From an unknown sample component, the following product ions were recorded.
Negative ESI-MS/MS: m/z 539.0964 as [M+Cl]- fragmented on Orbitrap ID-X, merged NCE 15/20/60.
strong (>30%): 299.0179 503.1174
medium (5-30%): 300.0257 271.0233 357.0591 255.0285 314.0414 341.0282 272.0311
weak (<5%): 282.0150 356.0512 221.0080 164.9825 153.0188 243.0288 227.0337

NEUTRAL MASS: 504.1268
PRECURSOR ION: C24H24ClO12-
FRAGMENTS: 503.1174 C24H23O12-
NEUTRAL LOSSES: ClH (hydrogen chloride) to 503.1174
FORMULA: C24H24O12
RDBE: 13
CLASS: Phenylpropanoids and polyketides > Flavonoids > Flavonoid glycosides
GROUPS: ester; phenol; alcohol; methoxy; glycoside; benzene ring
SMILES: COc1cc(O)c2c(=O)c(OC3OC(C)C(O)C(O)C3O)c(-c3ccc(O)cc3)oc2c1OC(C)=O
